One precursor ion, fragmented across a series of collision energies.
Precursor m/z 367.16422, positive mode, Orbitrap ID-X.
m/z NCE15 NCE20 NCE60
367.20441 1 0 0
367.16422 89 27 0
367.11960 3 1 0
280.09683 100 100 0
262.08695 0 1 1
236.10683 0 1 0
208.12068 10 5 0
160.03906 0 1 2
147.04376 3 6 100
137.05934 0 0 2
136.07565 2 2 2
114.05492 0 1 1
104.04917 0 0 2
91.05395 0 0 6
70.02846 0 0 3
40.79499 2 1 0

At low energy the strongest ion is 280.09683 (C17H14NO3+), but at high energy 147.04376 (C9H7O2+) outgrows it.
How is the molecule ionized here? [M+H]+. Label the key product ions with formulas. 280.09683 C17H14NO3+, 147.04376 C9H7O2+. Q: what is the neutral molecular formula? C21H22N2O4. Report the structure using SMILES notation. N(C(=O)c1ccc2c(c1)CCO2)c1cccc(C(=O)N2CCOCC2)c1C.
